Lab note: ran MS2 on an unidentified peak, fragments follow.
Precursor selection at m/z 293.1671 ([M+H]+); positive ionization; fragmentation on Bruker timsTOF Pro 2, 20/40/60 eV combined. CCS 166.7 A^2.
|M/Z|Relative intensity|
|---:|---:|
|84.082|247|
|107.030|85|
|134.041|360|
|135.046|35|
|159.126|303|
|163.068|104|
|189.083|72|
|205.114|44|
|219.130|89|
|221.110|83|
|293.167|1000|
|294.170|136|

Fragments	219.130 C13H16FN2+, 163.068 C9H8FN2+, 159.126 C8H17NO2+, 134.041 C8H5FN+, 84.082 C5H10N+
Neutral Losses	C3H6O2 (C3H6O2 (methyl acetate or propionic acid)) to 219.130
Formula	C16H21FN2O2
Groups	methoxy; tertiary amine; nitrile; benzene ring; morpholine; aryl fluoride
Smiles	COCC1CN(Cc2cc(F)ccc2C#N)CC(C)(C)O1
